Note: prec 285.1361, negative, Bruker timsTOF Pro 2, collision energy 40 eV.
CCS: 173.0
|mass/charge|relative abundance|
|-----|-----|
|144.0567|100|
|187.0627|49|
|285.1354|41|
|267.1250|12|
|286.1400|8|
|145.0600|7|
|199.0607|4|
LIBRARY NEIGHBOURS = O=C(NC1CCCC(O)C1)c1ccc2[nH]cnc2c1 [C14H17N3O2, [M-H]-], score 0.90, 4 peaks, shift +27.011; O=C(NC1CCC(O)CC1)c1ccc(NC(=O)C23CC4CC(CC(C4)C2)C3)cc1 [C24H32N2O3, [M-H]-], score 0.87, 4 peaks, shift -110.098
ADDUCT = [M-H]-
FORMULA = C15H18N4O2
PRECURSOR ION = C15H17N4O2-
SMILES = CC1(O)CCN(C(=O)c2cc(-c3ccncc3)[nH]n2)CC1
